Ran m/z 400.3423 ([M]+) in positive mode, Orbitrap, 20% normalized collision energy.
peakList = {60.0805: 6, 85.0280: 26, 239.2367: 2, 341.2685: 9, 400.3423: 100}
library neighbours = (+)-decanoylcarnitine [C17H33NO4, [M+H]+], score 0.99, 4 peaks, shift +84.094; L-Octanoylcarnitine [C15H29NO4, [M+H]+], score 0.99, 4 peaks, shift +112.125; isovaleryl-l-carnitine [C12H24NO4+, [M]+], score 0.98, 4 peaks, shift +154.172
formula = C23H46NO4+
precursor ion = C23H46NO4+
fragments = 341.2685 C20H37O4+, 85.0280 C4H5O2+, 60.0805 C3H10N+
class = Lipids and lipid-like molecules > Fatty Acyls > Fatty acid esters
np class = Fatty acids; Fatty esters; Fatty acyl carnitines
groups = carboxylic acid; ester; quaternary ammonium; long alkyl chain
smiles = C(CCCCCCCCCCC)CCCC(=O)OC(CC(=O)O)C[N+](C)(C)C
name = Palmitoylcarnitine
main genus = Homo
